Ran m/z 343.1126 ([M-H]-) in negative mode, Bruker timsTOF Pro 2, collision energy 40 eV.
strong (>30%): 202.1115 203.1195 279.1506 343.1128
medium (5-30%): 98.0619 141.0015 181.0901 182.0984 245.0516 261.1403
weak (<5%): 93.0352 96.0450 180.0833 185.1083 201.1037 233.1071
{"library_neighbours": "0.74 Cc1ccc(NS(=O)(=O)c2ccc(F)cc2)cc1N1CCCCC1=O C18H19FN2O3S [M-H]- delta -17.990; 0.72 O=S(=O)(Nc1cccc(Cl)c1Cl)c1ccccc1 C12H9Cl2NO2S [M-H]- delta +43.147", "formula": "C18H20N2O3S", "precursor_ion": "C18H19N2O3S-", "smiles": "c1ccc(CN2CCCCC2=O)cc1NS(=O)(=O)c1ccccc1"}
